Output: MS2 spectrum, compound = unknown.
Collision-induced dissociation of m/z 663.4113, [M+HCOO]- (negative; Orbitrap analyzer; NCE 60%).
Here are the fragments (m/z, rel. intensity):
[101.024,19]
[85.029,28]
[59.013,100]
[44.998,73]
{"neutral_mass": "618.4132", "precursor_ion": "C37H59O10-", "fragments": "101.024 C4H5O3-, 85.029 C4H5O2-, 59.013 C2H3O2-, 44.998 CHO2-", "diagnostic_ions": "59.013 = acetate or sugar cross-ring ion", "formula": "C36H58O8", "rdbe": "8", "class": "Lipids and lipid-like molecules / Prenol lipids", "np_class": "Terpenoids / Triterpenoids", "groups": "alcohol, glycoside", "smiles": "CC1OC(OC2CCC3(C)C(CCC4(C)C3C=CC35OCC6(CCC(C)(C)CC63)C(O)CC45C)C2(C)CO)C(O)C(O)C1O", "main_family": "Apiaceae"}
